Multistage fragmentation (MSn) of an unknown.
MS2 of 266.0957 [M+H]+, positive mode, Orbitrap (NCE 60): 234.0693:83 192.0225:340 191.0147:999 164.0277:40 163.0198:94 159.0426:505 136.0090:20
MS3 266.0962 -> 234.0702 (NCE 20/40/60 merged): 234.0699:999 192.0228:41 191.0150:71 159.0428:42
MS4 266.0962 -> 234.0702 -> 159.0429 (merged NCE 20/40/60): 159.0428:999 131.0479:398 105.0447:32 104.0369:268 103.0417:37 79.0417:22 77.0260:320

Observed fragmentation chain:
C12H16N3O2S+ -(CH4O)-> C11H12N3OS+ -(C3H7S)-> C8H5N3O+
formula: C12H15N3O2S
smiles: CCCSc1ccc2nc(NC(=O)OC)[nH]c2c1
name: albendazole
